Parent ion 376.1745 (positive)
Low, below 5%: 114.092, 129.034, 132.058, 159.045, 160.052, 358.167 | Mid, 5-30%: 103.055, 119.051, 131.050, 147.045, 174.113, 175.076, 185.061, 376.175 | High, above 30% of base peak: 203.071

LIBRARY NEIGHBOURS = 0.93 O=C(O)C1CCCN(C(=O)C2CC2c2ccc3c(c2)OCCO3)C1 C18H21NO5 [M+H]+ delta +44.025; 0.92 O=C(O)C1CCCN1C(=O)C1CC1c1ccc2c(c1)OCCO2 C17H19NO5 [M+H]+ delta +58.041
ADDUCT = [M+H]+
CANDIDATE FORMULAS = C15H32Cl2FN3S (-1.5 ppm), C20H25NO6 (-2.6 ppm), C10H26FN7O5S (-7.4 ppm); 75 CHNOPSFCl formulas within 10 ppm
FORMULA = C20H25NO6
FRAGMENTS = 203.071 C12H11O3+, 185.061 C12H9O2+, 175.076 C11H11O2+, 174.113 C8H16NO3+, 147.045 C9H7O2+, 131.050 C9H7O+, 119.051 C8H7O+, 103.055 C8H7+
SMILES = C1COc2cc(C3CC3C(=O)N(CCC(=O)O)C3CCOCC3)ccc2O1
INSTRUMENT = Bruker timsTOF Pro 2
COLLISION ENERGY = stepped 20/40/60 eV
CCS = 277.4
